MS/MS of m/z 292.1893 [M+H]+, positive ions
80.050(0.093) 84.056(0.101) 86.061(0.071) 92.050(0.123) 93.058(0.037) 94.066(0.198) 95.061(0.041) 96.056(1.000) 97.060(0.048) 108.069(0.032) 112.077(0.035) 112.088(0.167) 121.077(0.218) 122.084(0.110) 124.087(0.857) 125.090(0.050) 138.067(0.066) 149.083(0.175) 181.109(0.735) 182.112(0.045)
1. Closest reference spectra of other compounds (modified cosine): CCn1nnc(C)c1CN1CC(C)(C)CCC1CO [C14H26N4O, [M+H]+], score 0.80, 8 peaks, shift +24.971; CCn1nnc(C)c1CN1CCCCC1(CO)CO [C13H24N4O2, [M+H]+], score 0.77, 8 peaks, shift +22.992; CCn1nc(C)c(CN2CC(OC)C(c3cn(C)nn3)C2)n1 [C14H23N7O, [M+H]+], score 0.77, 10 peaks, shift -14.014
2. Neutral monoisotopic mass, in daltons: 291.1808
3. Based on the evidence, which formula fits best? C13H21N7O
4. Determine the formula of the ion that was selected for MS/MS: C13H22N7O+
5. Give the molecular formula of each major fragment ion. 181.109 C8H13N4O+; 149.083 C7H9N4+; 124.087 C6H10N3+; 112.088 C5H10N3+; 96.056 C4H6N3+; 94.066 C6H8N+; 92.050 C6H6N+; 84.056 C3H6N3+
6. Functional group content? methoxy; tertiary amine; pyrrolidine
7. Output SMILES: CCn1nnc(C)c1CN1CC(OC)C(c2c[nH]nn2)C1
8. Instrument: Bruker timsTOF Pro 2
9. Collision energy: 40 eV
